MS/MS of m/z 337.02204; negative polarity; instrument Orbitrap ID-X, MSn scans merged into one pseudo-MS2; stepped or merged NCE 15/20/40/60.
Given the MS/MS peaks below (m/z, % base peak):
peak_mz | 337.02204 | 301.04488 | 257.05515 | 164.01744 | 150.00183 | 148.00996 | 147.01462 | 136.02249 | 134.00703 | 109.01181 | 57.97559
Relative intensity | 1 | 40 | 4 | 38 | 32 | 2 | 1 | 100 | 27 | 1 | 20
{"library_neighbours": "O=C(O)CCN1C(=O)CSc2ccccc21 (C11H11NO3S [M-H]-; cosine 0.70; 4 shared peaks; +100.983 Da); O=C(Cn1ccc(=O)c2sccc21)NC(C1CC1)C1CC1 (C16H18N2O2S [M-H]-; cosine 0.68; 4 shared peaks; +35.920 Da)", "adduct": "[M+Cl]-", "neutral_mass": "302.0525", "candidate_formulas": "C15H11FN2O2S (+0.4 ppm), C9H11ClN6O4 (-1.3 ppm), C16H15O2PS (-1.3 ppm), C7H15FN4O4S2 (+2.5 ppm), C9H17Cl2FN4S (-2.9 ppm); 30 CHNOPSFCl formulas within 5 ppm", "formula": "C15H11FN2O2S", "rdbe": "11", "smiles": "O=C(Cn1c(=O)sc2ccccc21)Nc1cccc(F)c1"}
